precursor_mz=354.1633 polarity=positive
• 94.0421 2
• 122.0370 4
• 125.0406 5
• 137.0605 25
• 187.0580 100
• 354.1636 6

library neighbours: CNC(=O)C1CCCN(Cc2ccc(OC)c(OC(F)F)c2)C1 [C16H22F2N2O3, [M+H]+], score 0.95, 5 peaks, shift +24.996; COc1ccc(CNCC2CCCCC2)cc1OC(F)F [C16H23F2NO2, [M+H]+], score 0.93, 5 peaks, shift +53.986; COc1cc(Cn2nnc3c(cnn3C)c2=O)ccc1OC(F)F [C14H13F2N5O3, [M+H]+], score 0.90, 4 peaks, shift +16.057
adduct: [M+H]+
formula: C17H21F2N3O3
fragments: 187.0580 C9H9F2O2+
smiles: COc1ccc(CNc2nnc(CC3CCCC3)o2)cc1OC(F)F
instrument: Bruker timsTOF Pro 2
collision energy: stepped 20/40/60 eV
ccs: 184.1
